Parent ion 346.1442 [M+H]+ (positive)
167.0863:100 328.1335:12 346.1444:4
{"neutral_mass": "345.1365", "formula": "C22H19NO3", "fragments": "328.1335 C22H18NO2+, 167.0863 C13H11+", "groups": "ester; benzene ring; pyridine", "smiles": "O=C(OCc1ccc(-c2ccccc2)cc1)c1cc2c([nH]c1=O)CCC2", "instrument": "Bruker timsTOF Pro 2", "collision_energy": "20 eV", "ccs": "187.1"}
